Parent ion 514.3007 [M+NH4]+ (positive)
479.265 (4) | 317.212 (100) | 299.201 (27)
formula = C26H40O9
smiles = C1(Oc2c(C(C)C)cc3c(c2O)CC2(O)CCC(O)C(C)(C)C2CC3)OC(CO)C(O)C(O)C1O
instrument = Orbitrap ID-X
collision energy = NCE 15%
